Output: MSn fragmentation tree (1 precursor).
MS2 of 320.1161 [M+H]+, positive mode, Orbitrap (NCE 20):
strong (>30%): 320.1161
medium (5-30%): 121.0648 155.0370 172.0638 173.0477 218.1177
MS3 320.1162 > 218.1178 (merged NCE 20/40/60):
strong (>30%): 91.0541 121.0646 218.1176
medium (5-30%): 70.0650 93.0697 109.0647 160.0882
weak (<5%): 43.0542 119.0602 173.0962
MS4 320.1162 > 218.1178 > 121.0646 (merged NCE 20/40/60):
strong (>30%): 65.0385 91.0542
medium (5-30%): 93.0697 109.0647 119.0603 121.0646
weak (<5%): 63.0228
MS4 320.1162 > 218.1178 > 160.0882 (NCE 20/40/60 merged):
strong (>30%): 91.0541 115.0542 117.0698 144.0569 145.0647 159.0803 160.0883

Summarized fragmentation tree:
C16H19ClN3O2+ -(C3H3ClN2)-> C13H16NO2+ -(C5H7NO)-> C8H9O+
Proposed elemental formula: C16H18ClN3O2
Annotated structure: COc1ccccc1CC(=O)N1CC(Cn2cc(Cl)cn2)C1
Identity: 1-{3-[(4-chloro-1H-pyrazol-1-yl)methyl]azetidin-1-yl}-2-(2-methoxyphenyl)ethan-1-one
